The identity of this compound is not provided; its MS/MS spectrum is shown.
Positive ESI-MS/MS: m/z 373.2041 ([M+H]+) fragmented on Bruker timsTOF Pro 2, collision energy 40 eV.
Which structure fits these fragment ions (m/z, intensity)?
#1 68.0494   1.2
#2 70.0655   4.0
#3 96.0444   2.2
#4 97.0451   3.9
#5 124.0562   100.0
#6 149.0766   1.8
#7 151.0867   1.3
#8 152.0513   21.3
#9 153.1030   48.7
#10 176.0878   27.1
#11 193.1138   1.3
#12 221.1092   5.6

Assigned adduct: [M+H]+. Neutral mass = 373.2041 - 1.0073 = 372.1968 Da.
formula_candidates=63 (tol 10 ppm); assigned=C20H25FN4O2; error=+1.8 ppm; rdbe=10
Working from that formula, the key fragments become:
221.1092 C12H14FN2O+, loss of C8H12N2O
176.0878 C11H11FN+, loss of C9H15N3O2
152.0513 C8H7FNO+, loss of C12H19N3O
124.0562 C7H7FN+, loss of C13H19N3O2
97.0451 C6H6F+, loss of C14H20N4O2
70.0655 C4H8N+, loss of C16H18FN3O2; pyrrolinium (proline/pyrrolidine immonium)
Annotation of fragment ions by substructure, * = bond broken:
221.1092 *C1CCN(C(C(N)=O)c2ccc(F)cc2)C1
176.0878 *C1CCN(C(*)c2ccc(F)cc2)C1
152.0513 *C(C(N)=O)c1ccc(F)cc1
97.0451 *c1ccc(F)cc1
Identified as CN(C)Cc1cc(OC2CCN(C(C(N)=O)c3ccc(F)cc3)C2)ccn1 (molecular formula C20H25FN4O2).
